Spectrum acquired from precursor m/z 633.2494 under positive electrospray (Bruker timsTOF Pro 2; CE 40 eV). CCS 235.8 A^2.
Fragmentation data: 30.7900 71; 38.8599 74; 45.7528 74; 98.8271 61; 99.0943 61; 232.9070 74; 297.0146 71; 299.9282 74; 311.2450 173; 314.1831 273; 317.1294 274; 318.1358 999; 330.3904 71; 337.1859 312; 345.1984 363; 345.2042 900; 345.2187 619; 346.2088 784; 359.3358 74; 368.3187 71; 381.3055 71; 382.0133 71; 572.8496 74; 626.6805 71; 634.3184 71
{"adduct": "[2M+H]+", "formula": "C12H20N4O4S", "rdbe": "5", "groups": "secondary amine, sulfonamide, pyrrolidine, pyrimidine", "smiles": "CNCC1CCCN1S(=O)(=O)c1cn(C)c(=O)n(C)c1=O", "name": "1,3-dimethyl-5-({2-[(methylamino)methyl]pyrrolidin-1-yl}sulfonyl)-1,2,3,4-tetrahydropyrimidine-2,4-dione"}
